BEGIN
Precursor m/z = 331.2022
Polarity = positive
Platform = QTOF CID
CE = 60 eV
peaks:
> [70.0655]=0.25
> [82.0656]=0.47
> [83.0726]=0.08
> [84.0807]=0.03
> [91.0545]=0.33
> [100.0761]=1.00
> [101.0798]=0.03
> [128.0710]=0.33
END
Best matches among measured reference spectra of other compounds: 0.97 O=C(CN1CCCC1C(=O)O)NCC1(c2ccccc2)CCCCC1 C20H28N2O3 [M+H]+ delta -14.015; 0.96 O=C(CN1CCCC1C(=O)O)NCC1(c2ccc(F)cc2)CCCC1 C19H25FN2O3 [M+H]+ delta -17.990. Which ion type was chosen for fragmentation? [M+H]+. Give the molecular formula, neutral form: C19H26N2O3. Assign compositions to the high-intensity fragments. 128.0710 C6H10NO2+, 100.0761 C5H10NO+, 91.0545 C7H7+, 82.0656 C5H8N+, 70.0655 C4H8N+. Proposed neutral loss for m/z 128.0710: C13H17NO. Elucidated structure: O=C(CN1CCCC1C(=O)O)NCC1(c2ccccc2)CCCC1. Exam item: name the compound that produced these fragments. 1-({[(1-phenylcyclopentyl)methyl]carbamoyl}methyl)pyrrolidine-2-carboxylic acid.
